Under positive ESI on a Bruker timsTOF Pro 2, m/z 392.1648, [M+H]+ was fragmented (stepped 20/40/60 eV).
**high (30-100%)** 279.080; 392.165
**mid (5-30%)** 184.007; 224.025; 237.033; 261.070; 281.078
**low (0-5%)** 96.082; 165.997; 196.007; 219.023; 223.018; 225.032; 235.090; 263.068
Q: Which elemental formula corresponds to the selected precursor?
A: C19H26N3O4S+
Q: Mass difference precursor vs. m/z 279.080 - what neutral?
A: C6H11NO
Q: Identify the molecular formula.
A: C19H25N3O4S
Q: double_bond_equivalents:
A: 9
Q: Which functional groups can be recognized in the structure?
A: ester, amide, thiophene, pyrimidine
Q: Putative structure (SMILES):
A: Cc1c(C(=O)OCC(=O)NC(C)(C)C)sc2nc3n(c(=O)c12)CCCCC3
